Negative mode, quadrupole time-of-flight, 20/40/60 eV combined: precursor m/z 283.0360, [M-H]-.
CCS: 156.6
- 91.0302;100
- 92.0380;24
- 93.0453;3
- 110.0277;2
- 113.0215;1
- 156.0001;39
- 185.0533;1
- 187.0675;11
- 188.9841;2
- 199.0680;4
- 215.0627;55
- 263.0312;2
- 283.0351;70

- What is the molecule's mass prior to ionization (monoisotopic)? 284.0431
- Elemental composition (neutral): C12H10F2N2O2S
- Output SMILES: O=S(=O)(Cc1ccc(F)cc1F)Nc1ccccn1
